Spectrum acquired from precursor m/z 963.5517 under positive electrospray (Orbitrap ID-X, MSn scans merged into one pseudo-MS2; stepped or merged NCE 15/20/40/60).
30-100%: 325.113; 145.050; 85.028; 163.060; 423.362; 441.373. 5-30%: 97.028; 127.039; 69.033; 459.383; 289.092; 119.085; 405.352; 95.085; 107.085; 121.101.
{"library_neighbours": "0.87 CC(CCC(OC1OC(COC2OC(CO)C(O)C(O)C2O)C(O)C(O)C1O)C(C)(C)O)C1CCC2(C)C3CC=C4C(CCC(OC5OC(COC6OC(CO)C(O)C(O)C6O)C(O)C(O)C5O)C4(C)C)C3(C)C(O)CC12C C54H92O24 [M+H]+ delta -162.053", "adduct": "[M+H]+", "formula": "C48H82O19", "precursor_ion": "C48H83O19+", "fragments": "441.373 C30H49O2+; 423.362 C30H47O+; 163.060 C6H11O5+; 145.050 C6H9O4+; 85.028 C4H5O2+", "smiles": "CC(CCC(OC1OC(COC2OC(CO)C(O)C(O)C2O)C(O)C(O)C1OC1OC(CO)C(O)C(O)C1O)C(C)(C)O)C1CCC2(C)C3CC=C4C(CCC(O)C4(C)C)C3(C)C(O)CC12C", "name": "Mogroside III A1"}
